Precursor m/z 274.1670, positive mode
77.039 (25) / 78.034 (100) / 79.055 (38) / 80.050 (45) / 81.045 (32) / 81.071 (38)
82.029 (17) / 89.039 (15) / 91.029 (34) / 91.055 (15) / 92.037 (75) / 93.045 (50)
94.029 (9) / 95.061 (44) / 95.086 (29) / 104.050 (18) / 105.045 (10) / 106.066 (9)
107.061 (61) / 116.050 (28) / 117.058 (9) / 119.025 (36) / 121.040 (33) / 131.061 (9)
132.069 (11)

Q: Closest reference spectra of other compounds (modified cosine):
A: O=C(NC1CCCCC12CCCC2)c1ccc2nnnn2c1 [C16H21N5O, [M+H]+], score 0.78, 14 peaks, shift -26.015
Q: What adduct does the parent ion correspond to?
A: [M+H]+
Q: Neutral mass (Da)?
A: 273.1590
Q: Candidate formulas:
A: C11H20FN5O2 (-1.4 ppm), C14H19N5O (+2.8 ppm), C9H19F4N5 (+7.6 ppm); 10 CHNOPSFCl formulas within 10 ppm
Q: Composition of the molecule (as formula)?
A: C14H19N5O
Q: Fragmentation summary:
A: 80.050 C5H6N+, 79.055 C6H7+, 78.034 C5H4N+
Q: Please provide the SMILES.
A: CC1(C)CCC(NC(=O)c2ccc3nnnn3c2)CC1
Q: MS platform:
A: Bruker timsTOF Pro 2
Q: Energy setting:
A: 60 eV
Q: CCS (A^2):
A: 177.1
